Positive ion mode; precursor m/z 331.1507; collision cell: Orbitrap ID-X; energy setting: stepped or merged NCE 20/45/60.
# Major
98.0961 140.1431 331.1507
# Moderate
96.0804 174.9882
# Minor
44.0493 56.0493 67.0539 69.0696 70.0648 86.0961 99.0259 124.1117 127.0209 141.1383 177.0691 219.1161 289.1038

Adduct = [M+H]+
Neutral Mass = 330.1436
Formula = C15H26N2O2S2
Rdbe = 4
Smiles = CCc1ccc(S(=O)(=O)NCC2CCN(C(C)C)CC2)s1
